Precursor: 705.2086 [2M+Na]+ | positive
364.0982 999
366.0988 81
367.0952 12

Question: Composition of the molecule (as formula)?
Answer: C19H19NO3S
Question: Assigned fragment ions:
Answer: 364.0982 C19H19NNaO3S+
Question: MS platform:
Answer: Bruker timsTOF Pro 2
Question: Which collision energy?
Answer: stepped 20/40/60 eV
Question: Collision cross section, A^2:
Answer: 289.7
